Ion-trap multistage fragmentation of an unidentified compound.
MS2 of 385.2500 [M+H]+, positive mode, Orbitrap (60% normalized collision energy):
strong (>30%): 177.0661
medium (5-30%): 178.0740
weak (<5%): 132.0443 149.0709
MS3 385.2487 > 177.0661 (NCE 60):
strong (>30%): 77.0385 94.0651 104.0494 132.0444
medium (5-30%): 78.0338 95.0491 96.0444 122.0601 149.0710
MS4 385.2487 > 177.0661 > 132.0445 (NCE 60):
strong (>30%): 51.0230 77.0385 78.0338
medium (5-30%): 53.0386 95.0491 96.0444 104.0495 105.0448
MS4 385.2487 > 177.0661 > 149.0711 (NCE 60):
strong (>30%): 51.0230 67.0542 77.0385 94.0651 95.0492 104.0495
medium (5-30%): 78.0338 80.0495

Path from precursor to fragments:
C23H33N2O3+ -(C14H24O)-> C9H9N2O2+ -(CH3NO)-> C8H6NO+
C23H33N2O3+ -(C14H24O)-> C9H9N2O2+ -(CO)-> C8H9N2O+
1. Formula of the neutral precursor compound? C23H32N2O3
2. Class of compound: Isoindoles
3. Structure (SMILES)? CC1CCC2C(C)(C)C(O)CCC2(C)C12Cc1c(O)cc3c(c1O2)C(N)=NC3
